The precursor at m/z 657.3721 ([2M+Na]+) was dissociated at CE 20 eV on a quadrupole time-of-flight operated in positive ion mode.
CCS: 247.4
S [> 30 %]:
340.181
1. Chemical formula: C15H25F2N3O2
